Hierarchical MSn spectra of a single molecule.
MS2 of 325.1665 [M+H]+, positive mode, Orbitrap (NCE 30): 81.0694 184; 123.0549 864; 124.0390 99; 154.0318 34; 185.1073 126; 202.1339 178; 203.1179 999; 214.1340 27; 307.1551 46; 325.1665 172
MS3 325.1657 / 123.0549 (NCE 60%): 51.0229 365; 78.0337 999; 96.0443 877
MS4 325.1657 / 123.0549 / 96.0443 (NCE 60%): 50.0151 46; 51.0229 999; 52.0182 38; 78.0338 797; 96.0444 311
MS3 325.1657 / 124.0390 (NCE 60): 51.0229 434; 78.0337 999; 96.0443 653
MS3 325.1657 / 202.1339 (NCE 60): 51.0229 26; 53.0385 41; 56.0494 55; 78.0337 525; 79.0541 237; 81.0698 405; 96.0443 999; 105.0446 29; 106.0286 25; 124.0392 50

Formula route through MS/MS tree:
C18H21N4O2+, minus C12H14N2O gives C6H7N2O+, minus CHN gives C5H6NO+
C18H21N4O2+, minus C6H5NO2 gives C12H16N3+
1. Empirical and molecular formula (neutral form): C18H20N4O2
2. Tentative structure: O=C(NC1CCCCC1NC(=O)c1ccccn1)c1ccccn1
